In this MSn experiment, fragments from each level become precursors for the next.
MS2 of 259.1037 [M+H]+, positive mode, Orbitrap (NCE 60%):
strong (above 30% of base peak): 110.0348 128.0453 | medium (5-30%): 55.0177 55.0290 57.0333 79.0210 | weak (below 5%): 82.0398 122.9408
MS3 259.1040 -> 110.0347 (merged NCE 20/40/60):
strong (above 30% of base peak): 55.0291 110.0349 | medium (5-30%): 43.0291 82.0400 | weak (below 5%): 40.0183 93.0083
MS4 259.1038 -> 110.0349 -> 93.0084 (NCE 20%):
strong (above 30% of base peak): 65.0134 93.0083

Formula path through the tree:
C9H15N4O5+ -(C5H11NO4)-> C4H4N3O+ -(H3N)-> C4HN2O+
Question: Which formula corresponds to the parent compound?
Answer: C9H14N4O5
Question: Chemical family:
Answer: Nucleosides, nucleotides, and analogues > Imidazole ribonucleosides and ribonucleotides
Question: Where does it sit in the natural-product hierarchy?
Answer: Carbohydrates; Nucleosides
Question: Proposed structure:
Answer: NC(=O)c1ncn(C2OC(CO)C(O)C2O)c1N
Question: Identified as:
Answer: Acadesine
Question: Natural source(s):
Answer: Neurospora crassa
